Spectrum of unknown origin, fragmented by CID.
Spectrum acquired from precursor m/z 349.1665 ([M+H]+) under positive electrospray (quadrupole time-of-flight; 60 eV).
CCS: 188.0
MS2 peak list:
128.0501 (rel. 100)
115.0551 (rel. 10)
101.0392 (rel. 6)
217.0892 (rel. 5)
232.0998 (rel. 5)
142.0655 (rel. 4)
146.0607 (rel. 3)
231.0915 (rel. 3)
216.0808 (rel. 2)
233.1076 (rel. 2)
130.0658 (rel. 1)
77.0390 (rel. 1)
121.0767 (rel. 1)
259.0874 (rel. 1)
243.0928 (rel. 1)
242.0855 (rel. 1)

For [M+H]+ the neutral molecule weighs 349.1665 - 1.0073 = 348.1592.
Formula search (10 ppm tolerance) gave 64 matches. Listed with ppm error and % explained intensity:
C17H21FN4O3 -1.6 ppm, 90%
C20H20N4O2 +1.7 ppm, 100%
C18H25N2O3P -3.0 ppm, 92%
C13H17FN10O +6.1 ppm, 100%
Tied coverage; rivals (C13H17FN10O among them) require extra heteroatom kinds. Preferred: C20H20N4O2, +1.7 ppm, RDBE 13.
Interpreting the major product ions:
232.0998 C16H12N2+, loss of C4H9N2O2
142.0655 C10H8N+, loss of C10H13N3O2
128.0501 C9H6N+, loss of C11H15N3O2
115.0551 C9H7+, loss of C11H14N4O2
It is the C20H20N4O2 compound drawn as CN(C)Cc1ccc(C(N)=O)cc1NC(=O)c1nccc2ccccc12.
